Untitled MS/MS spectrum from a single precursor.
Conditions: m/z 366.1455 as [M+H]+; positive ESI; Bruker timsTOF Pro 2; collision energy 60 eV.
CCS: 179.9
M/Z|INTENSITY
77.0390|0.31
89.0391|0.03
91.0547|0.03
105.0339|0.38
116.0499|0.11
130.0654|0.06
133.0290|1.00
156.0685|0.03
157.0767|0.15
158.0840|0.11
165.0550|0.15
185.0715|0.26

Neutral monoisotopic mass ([M+H]+): 366.1455 - 1.0073 = 365.1382 Da
With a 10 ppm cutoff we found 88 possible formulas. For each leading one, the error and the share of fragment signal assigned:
C13H19N9O2S -0.1 ppm, 100%
C17H20FN3O5 -1.3 ppm, 100%
C20H19N3O4 +1.8 ppm, 100%
C18H24NO5P -2.7 ppm, 100%
Candidate C20H19N3O4 preferred (+1.8 ppm, RDBE 13); candidates such as C13H19N9O2S achieve the same coverage only with more heteroatom kinds.
Main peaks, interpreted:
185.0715 C11H9N2O+, loss of C9H11NO3
165.0550 C9H9O3+, loss of C11H11N3O
158.0840 C10H10N2+, loss of C10H10NO4
157.0767 C10H9N2+, loss of C10H11NO4
133.0290 C8H5O2+, loss of C12H15N3O2
105.0339 C7H5O+, loss of C13H15N3O3; benzoyl
77.0390 C6H5+, loss of C14H15N3O4; phenyl
Cleavage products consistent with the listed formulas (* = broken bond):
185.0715 *C(=O)c1ccc(-n2nccc2C)cc1
165.0550 *Cc1ccc(OC)c(C(=O)O)c1
158.0840 *c1ccc(-n2nccc2C)cc1
157.0767 *c1ccc(-n2nccc2C)cc1
We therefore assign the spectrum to COc1ccc(CNC(=O)c2ccc(-n3nccc3C)cc2)cc1C(=O)O, a compound of formula C20H19N3O4.
